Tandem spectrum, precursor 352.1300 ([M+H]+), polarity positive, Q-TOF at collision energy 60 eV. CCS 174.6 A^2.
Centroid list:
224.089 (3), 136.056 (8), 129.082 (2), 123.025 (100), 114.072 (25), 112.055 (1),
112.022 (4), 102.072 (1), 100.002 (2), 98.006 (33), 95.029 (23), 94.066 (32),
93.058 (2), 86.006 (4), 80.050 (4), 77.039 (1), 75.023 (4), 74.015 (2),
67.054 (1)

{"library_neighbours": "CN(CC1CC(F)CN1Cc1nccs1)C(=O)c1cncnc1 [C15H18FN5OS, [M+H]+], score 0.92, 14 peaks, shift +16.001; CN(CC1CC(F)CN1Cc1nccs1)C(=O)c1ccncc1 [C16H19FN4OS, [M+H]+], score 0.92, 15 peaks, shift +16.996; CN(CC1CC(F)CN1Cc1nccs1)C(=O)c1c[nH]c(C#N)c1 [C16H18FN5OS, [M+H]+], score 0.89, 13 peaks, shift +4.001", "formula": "C17H19F2N3OS", "fragments": "136.056 C8H7FN+, 123.025 C7H4FO+, 114.072 C6H9FN+, 112.022 C5H6NS+, 98.006 C4H4NS+, 95.029 C6H4F+, 94.066 C6H8N+, 86.006 C3H4NS+", "smiles": "CN(CC1CC(F)CN1Cc1nccs1)C(=O)c1ccccc1F"}
